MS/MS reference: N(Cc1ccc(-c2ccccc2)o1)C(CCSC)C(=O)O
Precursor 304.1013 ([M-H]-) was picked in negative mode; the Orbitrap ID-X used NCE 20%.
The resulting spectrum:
<moz>46.996 157.065 256.099 304.102</moz>
<relInt>89 31 6 100</relInt>
<annotation>"CH3S-" "C11H9O-" "C15H14NO3-" "C16H18NO3S-"</annotation>
